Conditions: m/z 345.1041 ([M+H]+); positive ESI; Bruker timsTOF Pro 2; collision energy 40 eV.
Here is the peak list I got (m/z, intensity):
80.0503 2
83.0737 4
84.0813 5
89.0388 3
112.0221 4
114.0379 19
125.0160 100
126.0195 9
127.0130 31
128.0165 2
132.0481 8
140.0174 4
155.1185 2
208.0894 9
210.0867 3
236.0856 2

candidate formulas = C15H21ClN2O3S (+2.0 ppm), C14H26Cl2O3S (-3.3 ppm), C12H20Cl2F2N4O (-4.1 ppm), C15H15F3N2O4 (-4.6 ppm), C7H17ClF4N6O3 (-5.4 ppm); 97 CHNOPSFCl formulas within 10 ppm
formula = C15H21ClN2O3S
diagnostic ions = 84.0813 = tetrahydropyridinium (piperidine type)
smiles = N(CC)C(=O)C1CCCN(S(=O)(=O)Cc2ccccc2Cl)C1
